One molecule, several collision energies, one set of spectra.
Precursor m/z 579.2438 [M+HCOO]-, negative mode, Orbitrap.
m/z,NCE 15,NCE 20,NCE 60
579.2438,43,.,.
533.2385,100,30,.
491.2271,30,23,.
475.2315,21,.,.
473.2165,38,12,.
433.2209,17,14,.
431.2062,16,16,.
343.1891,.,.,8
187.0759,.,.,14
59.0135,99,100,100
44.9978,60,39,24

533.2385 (C28H37O10-) rules the low-energy spectrum, and 59.0135 (C2H3O2-) rules the high-energy one.
FRAGMENTS: 533.2385 C28H37O10-; 491.2271 C26H35O9-; 475.2315 C26H35O8-; 473.2165 C26H33O8-; 433.2209 C24H33O7-; 431.2062 C24H31O7-; 187.0759 C12H11O2-; 59.0135 C2H3O2-
FORMULA: C28H38O10
SMILES: C=C1CC2C3(C)C(OC(C)=O)CC(=O)OC(C)(C)C3C(O)C(OC(C)=O)C2(C)C2C(=O)OC(C)C(=O)C12C
